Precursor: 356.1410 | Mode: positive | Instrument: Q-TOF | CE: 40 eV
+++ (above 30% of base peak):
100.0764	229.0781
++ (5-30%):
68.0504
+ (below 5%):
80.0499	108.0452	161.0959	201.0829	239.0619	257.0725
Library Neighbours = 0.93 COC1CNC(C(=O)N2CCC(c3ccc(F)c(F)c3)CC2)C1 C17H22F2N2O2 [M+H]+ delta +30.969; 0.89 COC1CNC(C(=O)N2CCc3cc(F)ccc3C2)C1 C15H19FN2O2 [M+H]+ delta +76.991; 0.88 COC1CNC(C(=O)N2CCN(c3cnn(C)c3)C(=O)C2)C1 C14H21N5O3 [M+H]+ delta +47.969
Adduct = [M+H]+
Candidate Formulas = C13H23ClF5NO2 (-0.1 ppm), C19H18FN3O3 (+1.4 ppm), C17H18ClN7 (+7.0 ppm); 72 CHNOPSFCl formulas within 10 ppm
Formula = C19H18FN3O3
Precursor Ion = C19H19FN3O3+
Fragments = 229.0781 C13H10FN2O+, 100.0764 C5H10NO+, 68.0504 C4H6N+
Groups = amide, methoxy, secondary amine, benzene ring, pyrrolidine, aryl fluoride
Smiles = COC1CNC(C(=O)Nc2ccc3nc(-c4ccc(F)cc4)oc3c2)C1
Name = (2R,4S)-N-[2-(4-fluorophenyl)-1,3-benzoxazol-6-yl]-4-methoxypyrrolidine-2-carboxamide
